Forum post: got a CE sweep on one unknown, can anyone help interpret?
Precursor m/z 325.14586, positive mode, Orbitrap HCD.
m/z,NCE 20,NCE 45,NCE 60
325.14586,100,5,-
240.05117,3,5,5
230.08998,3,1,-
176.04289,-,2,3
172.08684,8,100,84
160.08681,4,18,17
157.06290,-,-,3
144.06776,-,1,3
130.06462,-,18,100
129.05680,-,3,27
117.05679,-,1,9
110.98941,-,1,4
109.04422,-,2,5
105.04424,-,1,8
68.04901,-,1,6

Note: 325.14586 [C18H18FN4O+] is the top peak at low CE, replaced by 130.06462 [C9H8N+] once the energy is high.
1. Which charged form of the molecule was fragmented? [M+H]+
2. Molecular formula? C18H17FN4O
3. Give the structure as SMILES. Cn1nc(-c2ccccn2)cc1CNC(=O)Cc1ccc(F)cc1
